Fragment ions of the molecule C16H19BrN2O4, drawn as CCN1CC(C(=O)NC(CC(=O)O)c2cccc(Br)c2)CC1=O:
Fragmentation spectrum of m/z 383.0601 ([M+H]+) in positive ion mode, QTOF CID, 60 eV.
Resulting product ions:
77.040;37(C6H5+) 78.047;20(C6H6+) 84.045;26(C4H6NO+) 101.038;4(C8H5+) 102.047;63(C8H6+) 112.077;15(C6H10NO+) 156.965;100(C6H6Br+) 180.965;30(C8H6Br+) 183.976;69(C7H7BrN+) 184.960;40 208.958;14
